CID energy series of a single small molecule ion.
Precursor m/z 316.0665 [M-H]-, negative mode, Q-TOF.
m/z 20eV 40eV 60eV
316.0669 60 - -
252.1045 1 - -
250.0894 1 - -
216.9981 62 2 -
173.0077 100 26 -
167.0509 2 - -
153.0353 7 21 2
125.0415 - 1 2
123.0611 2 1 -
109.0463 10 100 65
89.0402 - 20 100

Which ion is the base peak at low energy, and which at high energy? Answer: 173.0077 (C7H6FO2S-) and 89.0402 (C7H5-), respectively.
Q: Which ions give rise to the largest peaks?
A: 216.9981 C8H6FO4S-, 173.0077 C7H6FO2S-, 153.0353 C8H6FO2-, 109.0463 C7H6F-, 89.0402 C7H5-
Q: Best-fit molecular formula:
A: C13H16FNO5S
Q: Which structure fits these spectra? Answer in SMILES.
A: CCC1(O)CN(S(=O)(=O)c2cc(C(=O)O)cc(F)c2C)C1
